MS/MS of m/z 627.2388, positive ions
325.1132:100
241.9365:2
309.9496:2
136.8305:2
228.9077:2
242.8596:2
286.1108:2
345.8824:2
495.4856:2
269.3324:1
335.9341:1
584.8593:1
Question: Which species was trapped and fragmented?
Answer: [2M+Na]+
Question: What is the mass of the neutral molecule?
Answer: 302.1242
Question: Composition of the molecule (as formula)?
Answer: C14H17F3N2O2
Question: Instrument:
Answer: Bruker timsTOF Pro 2
Question: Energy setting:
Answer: 40 eV
Question: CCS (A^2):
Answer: 293.9
